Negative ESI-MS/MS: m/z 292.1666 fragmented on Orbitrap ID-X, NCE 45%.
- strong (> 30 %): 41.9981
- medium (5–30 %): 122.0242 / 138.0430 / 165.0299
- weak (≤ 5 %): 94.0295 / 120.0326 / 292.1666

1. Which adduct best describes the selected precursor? [M-H]-
2. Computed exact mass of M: 293.1739
3. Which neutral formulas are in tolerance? C15H23N3O3 (-0.2 ppm), C13H25F2N3S (+0.5 ppm), C8H23N9OS (-2.6 ppm), C12H24FN3O4 (-4.1 ppm); 6 CHNOPSFCl formulas within 5 ppm
4. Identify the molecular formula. C15H23N3O3
5. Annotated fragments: 165.0299 C7H5N2O3-, 138.0430 C6H6N2O2-, 41.9981 CNO-
6. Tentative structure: Cc1[nH]c(=O)[nH]c(=O)c1CC(=O)N1CC(C)CCCC1C
